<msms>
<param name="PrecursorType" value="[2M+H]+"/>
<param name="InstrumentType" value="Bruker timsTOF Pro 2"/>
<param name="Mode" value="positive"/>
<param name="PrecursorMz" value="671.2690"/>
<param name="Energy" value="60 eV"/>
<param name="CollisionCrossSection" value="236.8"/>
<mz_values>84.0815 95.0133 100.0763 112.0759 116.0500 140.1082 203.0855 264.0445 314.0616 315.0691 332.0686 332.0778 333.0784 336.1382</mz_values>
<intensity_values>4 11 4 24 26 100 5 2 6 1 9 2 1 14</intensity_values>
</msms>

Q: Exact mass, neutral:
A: 335.1304
Q: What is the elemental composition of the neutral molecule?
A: C16H21N3O3S
Q: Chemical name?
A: 1-(3-cyanophenyl)-N-[3-(2-oxopiperidin-1-yl)propyl]methanesulfonamide
Q: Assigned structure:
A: N#Cc1cccc(CS(=O)(=O)NCCCN2CCCCC2=O)c1
